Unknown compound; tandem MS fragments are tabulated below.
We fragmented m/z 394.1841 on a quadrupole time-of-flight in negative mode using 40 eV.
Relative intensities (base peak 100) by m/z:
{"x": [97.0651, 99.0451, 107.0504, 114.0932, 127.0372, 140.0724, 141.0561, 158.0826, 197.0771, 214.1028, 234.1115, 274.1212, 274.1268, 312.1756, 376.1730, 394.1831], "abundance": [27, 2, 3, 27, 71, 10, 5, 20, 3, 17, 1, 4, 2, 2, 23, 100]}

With [M-H]- as the ion type, we get M = 394.1841 + 1.0073 = 395.1914.
Accurate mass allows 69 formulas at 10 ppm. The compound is C21H27F2NO4 (+1.4 ppm, 8 rings plus double bonds).
My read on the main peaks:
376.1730 C21H24F2NO3-, loss of water (H2O)
214.1028 C14H13FN-, loss of C7H13FO4
158.0826 C7H12NO3-, loss of C14H14F2O
141.0561 C7H9O3-, loss of C14H17F2NO
127.0372 C7H5F2-, loss of C14H21NO4
114.0932 C6H12NO-, loss of C15H14F2O3
97.0651 C6H9O-, loss of C15H17F2NO3
Result: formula C21H27F2NO4, SMILES CC(C)(CC(=O)O)CC(=O)N1C2CCC1CC(O)(Cc1ccc(F)cc1F)C2
